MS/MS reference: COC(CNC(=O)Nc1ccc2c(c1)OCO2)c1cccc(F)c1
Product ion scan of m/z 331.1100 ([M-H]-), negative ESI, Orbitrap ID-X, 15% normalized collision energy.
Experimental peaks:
41.9980:61 136.0398:100 136.0561:91 179.0455:20 299.0834:8 331.1091:33
